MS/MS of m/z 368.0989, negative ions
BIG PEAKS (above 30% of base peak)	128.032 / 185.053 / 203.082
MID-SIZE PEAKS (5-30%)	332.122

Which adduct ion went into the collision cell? [M+Cl]-. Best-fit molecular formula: C17H17F2N3O2. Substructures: amide; urea; benzene ring; aryl fluoride. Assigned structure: Cc1ccc(CNC(=O)NCC(=O)Nc2ccc(F)c(F)c2)cc1. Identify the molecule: N-(3,4-difluorophenyl)-2-({[(4-methylphenyl)methyl]carbamoyl}amino)acetamide. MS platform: Bruker timsTOF Pro 2. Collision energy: 20/40/60 eV combined. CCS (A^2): 180.8.
